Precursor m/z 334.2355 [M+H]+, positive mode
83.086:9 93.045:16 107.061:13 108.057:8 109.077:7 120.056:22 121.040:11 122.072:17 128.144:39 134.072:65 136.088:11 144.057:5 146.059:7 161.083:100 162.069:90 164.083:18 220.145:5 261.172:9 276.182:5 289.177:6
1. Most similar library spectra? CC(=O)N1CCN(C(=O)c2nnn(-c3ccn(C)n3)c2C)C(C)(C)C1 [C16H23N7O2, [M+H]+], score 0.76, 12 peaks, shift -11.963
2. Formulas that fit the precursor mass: C16H27N7O (+1.5 ppm), C15H31N3O5 (+5.6 ppm), C13H31N7OS (-8.6 ppm), C17H32FNO4 (-9.9 ppm); 15 CHNOPSFCl formulas within 10 ppm
3. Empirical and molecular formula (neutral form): C16H27N7O
4. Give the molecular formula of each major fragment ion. 128.144 C8H18N+, 109.077 C6H9N2+, 107.061 C6H7N2+, 93.045 C5H5N2+, 83.086 C6H11+
5. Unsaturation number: 7
6. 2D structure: Cc1c(C(=O)NC(CC(C)C)CN(C)C)nnn1-c1ccn(C)n1
7. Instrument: Bruker timsTOF Pro 2
8. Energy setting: 40 eV
9. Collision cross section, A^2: 190.2
